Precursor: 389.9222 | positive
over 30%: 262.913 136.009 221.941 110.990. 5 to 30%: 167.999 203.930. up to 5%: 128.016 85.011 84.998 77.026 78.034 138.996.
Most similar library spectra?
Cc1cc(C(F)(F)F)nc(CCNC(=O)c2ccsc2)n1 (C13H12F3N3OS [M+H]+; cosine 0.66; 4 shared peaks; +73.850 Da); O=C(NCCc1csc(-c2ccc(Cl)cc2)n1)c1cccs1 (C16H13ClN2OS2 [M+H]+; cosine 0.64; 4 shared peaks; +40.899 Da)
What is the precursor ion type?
[M+H]+
Formula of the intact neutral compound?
C11H8IN3OS2
Precursor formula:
C11H9IN3OS2+
Product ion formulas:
262.913 C6H4IN2S+, 203.930 C5H3IN+, 136.009 C6H4N2S+, 128.016 C5H6NOS+, 110.990 C5H3OS+, 85.011 C4H5S+
In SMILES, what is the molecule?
O=C(NC(=S)Nc1ccc(I)cn1)c1cccs1
Instrument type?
Orbitrap ID-X
Energy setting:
60% (normalized)
